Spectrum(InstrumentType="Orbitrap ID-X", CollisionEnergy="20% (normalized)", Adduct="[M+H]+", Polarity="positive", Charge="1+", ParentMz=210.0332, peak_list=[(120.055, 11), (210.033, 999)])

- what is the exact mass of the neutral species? 209.0259
- Which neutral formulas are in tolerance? C8H7N3O2S (+0.1 ppm), C6HF2N7 (-1.1 ppm), C7H9ClFNO3 (+2.0 ppm); 5 CHNOPSFCl formulas within 5 ppm
- Formula: C8H7N3O2S
- Structure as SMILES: Cn1cc(-c2nc(C(=O)O)cs2)cn1
